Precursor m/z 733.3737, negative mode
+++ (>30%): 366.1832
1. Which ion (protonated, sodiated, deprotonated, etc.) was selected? [2M-H]-
2. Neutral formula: C21H25N3O3
3. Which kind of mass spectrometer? Bruker timsTOF Pro 2
4. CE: stepped 20/40/60 eV
5. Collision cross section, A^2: 272.2
